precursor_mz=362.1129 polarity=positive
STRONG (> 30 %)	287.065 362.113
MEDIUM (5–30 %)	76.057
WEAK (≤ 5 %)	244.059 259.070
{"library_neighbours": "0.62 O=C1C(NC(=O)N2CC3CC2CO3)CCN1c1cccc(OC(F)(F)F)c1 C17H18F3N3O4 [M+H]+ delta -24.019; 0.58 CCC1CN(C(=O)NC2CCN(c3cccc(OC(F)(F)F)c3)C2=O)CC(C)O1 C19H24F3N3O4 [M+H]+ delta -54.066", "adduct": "[M+H]+", "formula": "C15H15F4N3O3", "fragments": "287.065 C12H10F3N2O3+, 76.057 C3H7FN+", "smiles": "C1(=O)C(NC(=O)N2CC(F)C2)CCN1c1cccc(OC(F)(F)F)c1", "instrument": "Bruker timsTOF Pro 2", "collision_energy": "20 eV", "ccs": "182.8"}
